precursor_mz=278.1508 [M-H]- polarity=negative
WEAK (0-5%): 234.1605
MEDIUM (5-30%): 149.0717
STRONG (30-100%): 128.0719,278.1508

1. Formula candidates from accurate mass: C14H21N3O3 (-0.8 ppm), C8H22N7O2P (+2.9 ppm), C14H24ClF2N (+5.5 ppm), C12H26NO4P (-6.7 ppm); 11 CHNOPSFCl formulas within 10 ppm
2. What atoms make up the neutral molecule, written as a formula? C14H21N3O3
3. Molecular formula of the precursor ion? C14H20N3O3-
4. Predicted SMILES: Cc1nn(C)cc1CCC(=O)N1CCCCC1C(=O)O
5. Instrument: Bruker timsTOF Pro 2
6. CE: stepped 20/40/60 eV
7. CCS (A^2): 178.2
